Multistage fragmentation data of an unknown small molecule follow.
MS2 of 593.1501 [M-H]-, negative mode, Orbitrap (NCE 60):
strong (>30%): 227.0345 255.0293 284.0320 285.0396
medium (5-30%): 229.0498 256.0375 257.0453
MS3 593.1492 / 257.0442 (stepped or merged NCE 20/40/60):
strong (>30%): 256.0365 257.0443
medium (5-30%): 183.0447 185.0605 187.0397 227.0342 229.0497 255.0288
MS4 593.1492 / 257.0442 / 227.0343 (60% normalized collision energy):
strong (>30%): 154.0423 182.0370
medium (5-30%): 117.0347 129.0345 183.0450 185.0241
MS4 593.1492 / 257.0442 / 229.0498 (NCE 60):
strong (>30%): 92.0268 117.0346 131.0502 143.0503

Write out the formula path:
C27H29O15-, minus C13H20O10 gives C14H9O5-, minus CH2O gives C13H7O4-
C27H29O15-, minus C13H20O10 gives C14H9O5-, minus CO gives C13H9O4-
State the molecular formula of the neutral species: C27H30O15. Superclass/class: Phenylpropanoids and polyketides > Flavonoids > Flavonoid glycosides. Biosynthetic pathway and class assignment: Shikimates and Phenylpropanoids > Flavonoids > Flavonols. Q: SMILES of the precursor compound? CC1OC(OCC2OC(Oc3c(-c4ccc(O)cc4)oc4cc(O)cc(O)c4c3=O)C(O)C(O)C2O)C(O)C(O)C1O. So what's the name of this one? Nicotiflorin.
